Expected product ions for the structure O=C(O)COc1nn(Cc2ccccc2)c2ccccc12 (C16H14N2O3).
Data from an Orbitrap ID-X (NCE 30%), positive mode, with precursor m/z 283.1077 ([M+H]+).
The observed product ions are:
91.054,100 [C7H7+] 105.070,2 237.102,8 [C15H13N2O+] 283.108,2 [C16H15N2O3+]
